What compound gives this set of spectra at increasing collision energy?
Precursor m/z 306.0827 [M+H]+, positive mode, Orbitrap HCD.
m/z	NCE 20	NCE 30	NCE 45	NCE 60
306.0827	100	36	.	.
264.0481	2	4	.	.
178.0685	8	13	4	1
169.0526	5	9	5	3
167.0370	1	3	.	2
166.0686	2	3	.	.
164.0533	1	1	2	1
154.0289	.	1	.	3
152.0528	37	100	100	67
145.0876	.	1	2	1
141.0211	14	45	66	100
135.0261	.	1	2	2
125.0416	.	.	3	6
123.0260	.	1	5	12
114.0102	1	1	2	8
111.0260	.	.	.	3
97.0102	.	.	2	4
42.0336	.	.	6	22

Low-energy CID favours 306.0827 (C15H17ClN3S+), whereas high-energy CID favours 141.0211 (C6H6ClN2+).
Q: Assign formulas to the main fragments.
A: 178.0685 C10H12NS+, 152.0528 C8H10NS+, 141.0211 C6H6ClN2+, 123.0260 C7H7S+, 42.0336 C2H4N+
Q: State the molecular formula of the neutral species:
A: C15H16ClN3S
Q: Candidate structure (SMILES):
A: Clc1cnccc1N1CC(N2CCc3sccc3C2)C1
